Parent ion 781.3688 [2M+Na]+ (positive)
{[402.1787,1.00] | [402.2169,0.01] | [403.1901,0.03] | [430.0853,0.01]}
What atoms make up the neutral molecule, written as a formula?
C22H25N3O3
Instrument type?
Bruker timsTOF Pro 2
Which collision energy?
40 eV
Collision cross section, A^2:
278.9
